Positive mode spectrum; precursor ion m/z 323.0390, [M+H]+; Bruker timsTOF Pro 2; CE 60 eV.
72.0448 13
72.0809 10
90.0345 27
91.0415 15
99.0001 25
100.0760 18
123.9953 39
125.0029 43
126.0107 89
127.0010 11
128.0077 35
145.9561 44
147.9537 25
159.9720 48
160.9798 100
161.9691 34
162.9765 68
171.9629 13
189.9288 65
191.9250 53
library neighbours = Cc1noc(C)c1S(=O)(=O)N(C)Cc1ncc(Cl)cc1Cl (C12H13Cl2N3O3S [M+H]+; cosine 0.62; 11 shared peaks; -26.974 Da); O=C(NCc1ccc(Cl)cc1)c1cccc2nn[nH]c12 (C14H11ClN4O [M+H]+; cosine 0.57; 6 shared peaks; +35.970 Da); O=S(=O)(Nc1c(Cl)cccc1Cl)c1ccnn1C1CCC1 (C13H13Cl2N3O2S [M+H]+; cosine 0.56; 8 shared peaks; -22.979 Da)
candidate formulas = C12H16Cl2N2O2S (+2.4 ppm), C10H21Cl2O3PS (-2.7 ppm), C10H18Cl2FO4P (+4.2 ppm), C13H17Cl2O3P (+7.7 ppm); 104 CHNOPSFCl formulas within 10 ppm
formula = C12H16Cl2N2O2S
fragments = 189.9288 C6H2Cl2NS+; 159.9720 C6H4Cl2N+; 145.9561 C5H2Cl2N+; 126.0107 C6H5ClN+; 123.9953 C6H3ClN+
smiles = CCN(CC)C(=O)CS(=O)Cc1ncc(Cl)cc1Cl
